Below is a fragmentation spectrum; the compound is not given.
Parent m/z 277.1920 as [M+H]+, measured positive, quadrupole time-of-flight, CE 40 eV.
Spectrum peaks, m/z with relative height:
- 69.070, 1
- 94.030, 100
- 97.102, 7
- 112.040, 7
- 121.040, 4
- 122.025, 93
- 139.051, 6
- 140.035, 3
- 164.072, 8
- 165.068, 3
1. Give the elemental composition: C16H24N2O2
2. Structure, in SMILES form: CC(C)Oc1ccc(C(=O)N2C(C)CCC2(C)C)nc1
